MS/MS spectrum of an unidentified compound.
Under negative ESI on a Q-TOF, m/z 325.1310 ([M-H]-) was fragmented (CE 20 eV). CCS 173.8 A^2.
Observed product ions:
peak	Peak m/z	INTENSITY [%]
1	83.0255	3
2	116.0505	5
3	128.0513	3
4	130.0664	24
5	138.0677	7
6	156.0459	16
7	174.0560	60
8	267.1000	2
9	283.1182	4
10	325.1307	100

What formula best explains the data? C17H18N4O3
Name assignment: 2-(1H-indol-3-yl)-1-[3-(5-methyl-1,3,4-oxadiazol-2-yl)morpholin-4-yl]ethan-1-one
Can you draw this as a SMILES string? Cc1nnc(C2COCCN2C(=O)Cc2c[nH]c3ccccc23)o1
